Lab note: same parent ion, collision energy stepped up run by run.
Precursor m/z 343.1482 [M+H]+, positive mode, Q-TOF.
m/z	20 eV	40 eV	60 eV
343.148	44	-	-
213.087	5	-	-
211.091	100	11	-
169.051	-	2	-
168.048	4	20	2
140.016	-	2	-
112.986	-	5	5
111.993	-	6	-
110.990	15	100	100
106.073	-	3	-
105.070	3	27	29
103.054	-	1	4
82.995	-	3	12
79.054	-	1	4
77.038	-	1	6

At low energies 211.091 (C10H15N2OS+) dominates the spectrum; 110.990 (C5H3OS+) does so at high energies.
formula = C19H22N2O2S
smiles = Cc1cccc(CC(=O)N2CCCN(C(=O)c3ccsc3)CC2)c1
